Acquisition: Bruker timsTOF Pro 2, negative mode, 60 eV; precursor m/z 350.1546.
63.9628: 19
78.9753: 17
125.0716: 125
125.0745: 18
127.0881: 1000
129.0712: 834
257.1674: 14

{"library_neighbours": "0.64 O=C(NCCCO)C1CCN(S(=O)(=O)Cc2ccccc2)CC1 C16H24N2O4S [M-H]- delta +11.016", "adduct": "[M-H]-", "formula": "C17H25N3O3S", "fragments": "129.0712 C10H9-; 127.0881 C6H11N2O-; 125.0716 C6H9N2O-", "smiles": "c12cc(C)ccc1C(NC(=O)C1CCN(S(=O)(=O)NC)CC1)CC2"}
